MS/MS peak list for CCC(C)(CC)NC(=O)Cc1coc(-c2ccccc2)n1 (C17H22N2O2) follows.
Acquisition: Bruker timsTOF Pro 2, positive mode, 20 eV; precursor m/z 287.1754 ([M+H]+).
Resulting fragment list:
strong (>30%): 203.0825 [C11H11N2O2+]
medium (5-30%): 158.0607 [C10H8NO+] 186.0555 [C11H8NO2+]
weak (<5%): 287.1766 [C17H23N2O2+]
Ion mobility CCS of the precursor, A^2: 173.9
